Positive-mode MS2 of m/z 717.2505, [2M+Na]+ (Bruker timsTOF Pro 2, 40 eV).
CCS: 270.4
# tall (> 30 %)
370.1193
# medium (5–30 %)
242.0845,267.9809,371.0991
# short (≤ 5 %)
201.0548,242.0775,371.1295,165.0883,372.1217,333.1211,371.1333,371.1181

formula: C17H21N3O3S
smiles: N(C(=O)CC(NC(C)=O)c1ccc(OC)cc1)c1nc(C)c(C)s1
